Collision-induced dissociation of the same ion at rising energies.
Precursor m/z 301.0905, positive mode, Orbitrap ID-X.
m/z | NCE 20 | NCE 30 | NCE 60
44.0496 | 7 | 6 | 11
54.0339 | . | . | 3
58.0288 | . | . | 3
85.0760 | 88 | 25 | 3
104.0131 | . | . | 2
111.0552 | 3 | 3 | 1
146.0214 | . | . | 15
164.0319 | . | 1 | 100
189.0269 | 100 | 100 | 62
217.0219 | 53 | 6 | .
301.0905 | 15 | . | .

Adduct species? [M+H]+. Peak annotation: 217.0219 C8H4F3N2O2+, 189.0269 C7H4F3N2O+, 146.0214 C6H3F3N+, 85.0760 C4H9N2+, 44.0496 C2H6N+. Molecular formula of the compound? C12H11F3N4O2. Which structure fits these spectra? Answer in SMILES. CN(CCC#N)C(=O)C(=O)Nc1cc(C(F)(F)F)ccn1.
